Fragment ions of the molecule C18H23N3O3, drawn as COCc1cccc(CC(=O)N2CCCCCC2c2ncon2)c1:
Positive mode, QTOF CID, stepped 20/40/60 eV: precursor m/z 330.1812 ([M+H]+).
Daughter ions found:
77.0390 78 "C6H5+", 79.0547 82 "C6H7+", 94.0658 40 "C6H8N+", 96.0816 393 "C6H10N+", 98.0972 999 "C6H12N+", 103.0549 68 "C8H7+",
105.0707 322 "C8H9+", 135.0809 35 "C9H11O+", 166.0983 402 "C8H12N3O+", 168.1137 52 "C8H14N3O+", 228.1386 70 "C15H18NO+", 298.1554 189 "C17H20N3O2+"
CCS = 179.3
